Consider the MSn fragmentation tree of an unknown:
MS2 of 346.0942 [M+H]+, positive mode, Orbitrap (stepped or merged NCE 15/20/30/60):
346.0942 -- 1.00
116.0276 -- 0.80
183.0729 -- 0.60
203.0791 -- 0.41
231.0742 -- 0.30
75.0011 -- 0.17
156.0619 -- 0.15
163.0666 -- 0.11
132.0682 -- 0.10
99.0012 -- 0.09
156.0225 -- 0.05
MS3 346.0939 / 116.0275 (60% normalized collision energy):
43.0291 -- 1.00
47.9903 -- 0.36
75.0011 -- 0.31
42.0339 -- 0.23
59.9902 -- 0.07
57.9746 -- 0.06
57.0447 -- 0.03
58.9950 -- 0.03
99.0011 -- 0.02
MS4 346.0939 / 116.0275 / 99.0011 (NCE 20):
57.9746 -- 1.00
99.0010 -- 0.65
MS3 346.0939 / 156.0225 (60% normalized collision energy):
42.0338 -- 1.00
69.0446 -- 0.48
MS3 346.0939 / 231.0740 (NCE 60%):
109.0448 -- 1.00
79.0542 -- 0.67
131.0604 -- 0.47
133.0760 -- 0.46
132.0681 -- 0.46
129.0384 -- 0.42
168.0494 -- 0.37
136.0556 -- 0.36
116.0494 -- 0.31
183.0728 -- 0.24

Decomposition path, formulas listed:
C13H15F3N5OS+, minus C10H9F3N2O gives C3H6N3S+, minus H3N gives C3H3N2S+
C13H15F3N5OS+, minus C8H9F3N2 gives C5H6N3OS+
C13H15F3N5OS+, minus C3H5N3S gives C10H10F3N2O+
FORMULA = C13H14F3N5OS
SMILES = Cc1nnc(NC(=O)Cn2nc(C(F)(F)F)c3c2CCCC3)s1
NAME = N-(5-methyl-1,3,4-thiadiazol-2-yl)-2-[3-(trifluoromethyl)-4,5,6,7-tetrahydro-1H-indazol-1-yl]acetamide
